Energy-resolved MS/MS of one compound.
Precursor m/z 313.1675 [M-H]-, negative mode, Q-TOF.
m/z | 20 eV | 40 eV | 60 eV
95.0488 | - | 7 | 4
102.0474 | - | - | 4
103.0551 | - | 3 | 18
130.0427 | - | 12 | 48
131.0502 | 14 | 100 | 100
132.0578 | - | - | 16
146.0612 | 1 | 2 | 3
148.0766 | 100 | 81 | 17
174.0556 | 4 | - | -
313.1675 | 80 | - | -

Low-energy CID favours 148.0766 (C9H10NO-), whereas high-energy CID favours 131.0502 (C9H7O-).
fragments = 148.0766 C9H10NO-; 132.0578 C7H6N3-; 131.0502 C9H7O-; 130.0427 C7H4N3-; 103.0551 C8H7-
formula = C17H22N4O2
smiles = Cc1cc(NC(=O)NC2CCc3c(O)cccc32)nn1C(C)C
